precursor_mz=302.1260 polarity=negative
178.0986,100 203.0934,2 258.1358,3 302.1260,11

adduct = [M-H]-
neutral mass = 303.1331
formula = C14H17N5O3
precursor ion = C14H16N5O3-
smiles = n1ccc(C(=O)Nc2ccn(CC(=O)O)n2)n1CC1CCC1
instrument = Bruker timsTOF Pro 2
collision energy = 20 eV
ccs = 195.0
